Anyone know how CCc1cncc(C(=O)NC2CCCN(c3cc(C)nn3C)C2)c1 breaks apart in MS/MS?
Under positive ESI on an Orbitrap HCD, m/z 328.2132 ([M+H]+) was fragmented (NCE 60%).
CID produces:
# m/z|intensité|attribution
124.076|999|
134.060|682|C8H8NO+
106.065|427|C7H8N+
110.071|287|C5H8N3+
124.087|285|C6H10N3+
178.134|274|C10H16N3+
122.071|200|C6H8N3+
83.060|182|C4H7N2+
